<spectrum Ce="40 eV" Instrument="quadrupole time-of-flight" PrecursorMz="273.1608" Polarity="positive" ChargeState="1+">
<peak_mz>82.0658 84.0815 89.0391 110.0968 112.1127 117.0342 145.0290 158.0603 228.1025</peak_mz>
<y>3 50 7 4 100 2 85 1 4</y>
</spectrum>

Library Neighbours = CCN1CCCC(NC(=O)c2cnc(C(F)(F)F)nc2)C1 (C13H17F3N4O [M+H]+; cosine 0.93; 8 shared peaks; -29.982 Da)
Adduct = [M+H]+
Candidate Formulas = C8H22ClFN6O (+2.8 ppm), C16H20N2O2 (+3.8 ppm), C13H24ClF3 (+6.1 ppm); 15 CHNOPSFCl formulas within 10 ppm
Formula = C16H20N2O2
Fragments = 228.1025 C14H14NO2+; 145.0290 C9H5O2+; 112.1127 C7H14N+; 89.0391 C7H5+; 84.0815 C5H10N+
Smiles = CCN1CCCC(NC(=O)c2coc3ccccc23)C1
